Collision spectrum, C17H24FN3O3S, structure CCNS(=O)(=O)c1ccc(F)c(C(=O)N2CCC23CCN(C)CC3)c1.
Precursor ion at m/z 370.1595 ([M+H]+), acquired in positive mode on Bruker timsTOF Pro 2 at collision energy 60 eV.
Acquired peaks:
230.028,14 "C9H9FNO3S+";
186.986,26 "C7H4FO3S+";
139.019,28;
138.011,11;
123.024,100 "C7H4FO+";
122.017,11;
111.024,9;
96.081,5 "C6H10N+";
95.073,5 "C6H9N+";
95.029,16 "C6H4F+";
83.029,8;
81.070,9 "C6H9+";
79.054,11 "C6H7+";
77.038,4 "C6H5+";
75.023,6 "C6H3+";
70.065,5 "C4H8N+"
Collision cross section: 190.9
